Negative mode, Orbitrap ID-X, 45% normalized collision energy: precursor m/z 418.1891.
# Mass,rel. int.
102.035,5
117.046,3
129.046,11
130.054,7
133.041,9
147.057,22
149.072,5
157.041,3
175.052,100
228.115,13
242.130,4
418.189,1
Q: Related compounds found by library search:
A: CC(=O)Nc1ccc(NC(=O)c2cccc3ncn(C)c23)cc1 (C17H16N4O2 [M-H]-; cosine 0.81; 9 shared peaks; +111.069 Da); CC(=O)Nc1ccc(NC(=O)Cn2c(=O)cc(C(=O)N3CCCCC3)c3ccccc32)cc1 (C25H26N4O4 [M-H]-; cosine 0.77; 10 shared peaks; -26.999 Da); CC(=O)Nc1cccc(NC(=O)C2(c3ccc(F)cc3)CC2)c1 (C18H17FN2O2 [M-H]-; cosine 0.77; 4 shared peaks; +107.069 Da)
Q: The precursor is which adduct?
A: [M-H]-
Q: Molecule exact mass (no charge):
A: 419.1957
Q: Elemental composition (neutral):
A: C23H25N5O3
Q: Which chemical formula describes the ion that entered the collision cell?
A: C23H24N5O3-
Q: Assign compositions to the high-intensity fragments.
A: 228.115 C13H14N3O-, 175.052 C9H7N2O2-, 149.072 C8H9N2O-, 147.057 C8H7N2O-, 133.041 C7H5N2O-, 130.054 C8H6N2-, 129.046 C8H5N2-, 102.035 C7H4N-
Q: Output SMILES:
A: CC(=O)Nc1ccc(NC(=O)Cn2nc(C(=O)N3CCCCC3)c3ccccc32)cc1
Q: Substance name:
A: N-(4-ACETAMIDOPHENYL)-2-[3-(PIPERIDINE-1-CARBONYL)-1H-INDAZOL-1-YL]ACETAMIDE
